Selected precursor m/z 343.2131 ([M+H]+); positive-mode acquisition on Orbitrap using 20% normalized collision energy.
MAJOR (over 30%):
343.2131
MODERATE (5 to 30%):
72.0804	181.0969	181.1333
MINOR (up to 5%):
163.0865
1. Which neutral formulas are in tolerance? C19H26N4O2 (+0.7 ppm), C13H32Cl2N6 (-2.1 ppm), C16H30ClF3N2 (+2.5 ppm), C16H27FN4O3 (-2.6 ppm); 18 CHNOPSFCl formulas within 5 ppm
2. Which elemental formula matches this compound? C19H26N4O2
3. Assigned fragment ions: 181.1333 C10H17N2O+, 72.0804 C4H10N+
4. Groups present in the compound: amide; tertiary amine; benzene ring; pyrazole
5. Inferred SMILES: CN(C)CCOc1ccc(NC(=O)c2n[nH]c3c2CCCCC3)cc1
